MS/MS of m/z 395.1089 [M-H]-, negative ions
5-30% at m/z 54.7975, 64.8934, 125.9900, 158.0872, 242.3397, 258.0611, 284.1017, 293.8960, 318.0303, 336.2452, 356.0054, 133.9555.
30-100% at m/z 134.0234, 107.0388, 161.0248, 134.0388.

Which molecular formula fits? C21H20N2O4S. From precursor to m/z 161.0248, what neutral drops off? C12H14N2OS. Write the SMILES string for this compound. COc1ccc2c(c1)OCC(C(=O)Nc1cccc(OCc3cscn3)c1)C2. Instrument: Bruker timsTOF Pro 2. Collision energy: 60 eV. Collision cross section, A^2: 221.5.
